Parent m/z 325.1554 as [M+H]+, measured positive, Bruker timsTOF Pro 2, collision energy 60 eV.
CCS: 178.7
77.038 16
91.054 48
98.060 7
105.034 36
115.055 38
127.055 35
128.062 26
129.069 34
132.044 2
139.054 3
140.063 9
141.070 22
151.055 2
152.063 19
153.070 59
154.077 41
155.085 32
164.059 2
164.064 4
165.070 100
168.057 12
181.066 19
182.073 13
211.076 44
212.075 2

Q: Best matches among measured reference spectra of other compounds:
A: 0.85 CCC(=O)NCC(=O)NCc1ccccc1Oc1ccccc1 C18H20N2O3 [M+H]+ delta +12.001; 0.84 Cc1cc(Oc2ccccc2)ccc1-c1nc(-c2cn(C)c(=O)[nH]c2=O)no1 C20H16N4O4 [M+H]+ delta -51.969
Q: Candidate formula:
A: C19H20N2O3
Q: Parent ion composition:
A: C19H21N2O3+
Q: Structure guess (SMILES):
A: c1ccc(Cc2ccc(O)c(C(=O)NC3CCC(=O)NC3)c2)cc1
Q: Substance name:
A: 5-benzyl-2-hydroxy-N-(6-oxopiperidin-3-yl)benzamide
